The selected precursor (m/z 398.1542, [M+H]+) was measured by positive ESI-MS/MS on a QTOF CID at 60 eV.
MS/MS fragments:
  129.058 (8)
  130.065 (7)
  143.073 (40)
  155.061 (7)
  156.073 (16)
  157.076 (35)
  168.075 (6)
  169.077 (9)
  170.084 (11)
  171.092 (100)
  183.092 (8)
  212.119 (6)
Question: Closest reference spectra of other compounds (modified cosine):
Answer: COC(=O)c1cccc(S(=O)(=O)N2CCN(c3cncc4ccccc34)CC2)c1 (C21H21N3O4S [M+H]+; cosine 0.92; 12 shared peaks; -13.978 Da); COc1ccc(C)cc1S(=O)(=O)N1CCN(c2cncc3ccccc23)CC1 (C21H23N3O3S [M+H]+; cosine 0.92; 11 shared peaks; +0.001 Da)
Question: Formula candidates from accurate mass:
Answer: C21H23N3O3S (+2.3 ppm), C22H24NO4P (+6.6 ppm), C16H28ClNO8 (-8.6 ppm); 119 CHNOPSFCl formulas within 10 ppm
Question: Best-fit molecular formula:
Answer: C21H23N3O3S
Question: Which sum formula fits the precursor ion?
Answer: C21H24N3O3S+
Question: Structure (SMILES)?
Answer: C1CN(c2cncc3ccccc23)CCN1S(=O)(=O)c1cccc(COC)c1
